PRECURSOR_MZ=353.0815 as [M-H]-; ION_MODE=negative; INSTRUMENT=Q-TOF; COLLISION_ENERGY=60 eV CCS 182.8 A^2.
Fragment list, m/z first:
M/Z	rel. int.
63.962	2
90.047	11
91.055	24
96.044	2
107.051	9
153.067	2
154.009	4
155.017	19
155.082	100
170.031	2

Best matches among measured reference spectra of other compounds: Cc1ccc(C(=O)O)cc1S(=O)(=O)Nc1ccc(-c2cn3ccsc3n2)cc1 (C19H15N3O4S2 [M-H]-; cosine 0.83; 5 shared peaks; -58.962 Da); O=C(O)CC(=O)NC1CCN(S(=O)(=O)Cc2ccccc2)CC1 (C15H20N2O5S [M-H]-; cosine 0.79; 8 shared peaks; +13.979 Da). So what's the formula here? C15H18N2O6S. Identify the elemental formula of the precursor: C15H17N2O6S-. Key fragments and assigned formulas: 155.082 C7H11N2O2-, 155.017 C7H7O2S-, 154.009 C7H6O2S-, 107.051 C7H7O-, 91.055 C7H7-, 90.047 C7H6-. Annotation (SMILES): Cc1cc(S(=O)(=O)N2CCC3OCC(=O)NC3C2)ccc1C(=O)O.
